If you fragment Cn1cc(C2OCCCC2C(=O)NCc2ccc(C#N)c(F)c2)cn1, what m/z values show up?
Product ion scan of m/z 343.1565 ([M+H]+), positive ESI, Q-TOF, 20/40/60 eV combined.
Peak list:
>30%: m/z 343.1577 [C18H20FN4O2+]
5-30%: m/z 167.1185,134.0406 [C8H5FN+],121.0766 [C7H9N2+],107.0296 [C7H4F+],95.0610
<5%: m/z 325.1457 [C18H18FN4O+],243.1046 [C13H12FN4+],193.0978 [C10H13N2O2+],149.1077 [C9H13N2+],147.0919 [C9H11N2+]
Collision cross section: 172.4
